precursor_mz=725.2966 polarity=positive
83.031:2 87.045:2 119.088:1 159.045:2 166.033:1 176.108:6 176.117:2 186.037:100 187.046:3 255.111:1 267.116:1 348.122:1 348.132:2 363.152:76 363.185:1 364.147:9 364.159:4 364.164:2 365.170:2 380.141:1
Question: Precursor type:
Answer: [2M+H]+
Question: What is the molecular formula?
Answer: C19H20F2N2O3
Question: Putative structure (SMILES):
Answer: COc1ccc(C)c2c1N(C(=O)c1ccc(OCC(F)F)nc1)CCC2
Question: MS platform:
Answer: Bruker timsTOF Pro 2
Question: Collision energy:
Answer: 60 eV
Question: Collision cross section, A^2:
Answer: 261.0
